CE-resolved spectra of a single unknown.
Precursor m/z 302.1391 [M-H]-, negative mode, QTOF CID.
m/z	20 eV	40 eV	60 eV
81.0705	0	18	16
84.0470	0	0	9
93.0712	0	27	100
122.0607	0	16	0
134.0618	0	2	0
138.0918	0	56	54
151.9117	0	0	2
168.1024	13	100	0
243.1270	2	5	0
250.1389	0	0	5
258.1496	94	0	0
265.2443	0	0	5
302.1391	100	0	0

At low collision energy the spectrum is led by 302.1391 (C17H20NO4-); at high energy, 93.0712 (C7H9-) takes over.
- Give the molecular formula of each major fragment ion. 258.1496 C16H20NO2-; 168.1024 C9H14NO2-; 138.0918 C8H12NO-; 122.0607 C7H8NO-; 93.0712 C7H9-; 81.0705 C6H9-
- Formula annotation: C17H21NO4
- Any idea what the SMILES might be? CN(Cc1ccc(C(=O)O)cc1)C(=O)C1CC12CCOCC2
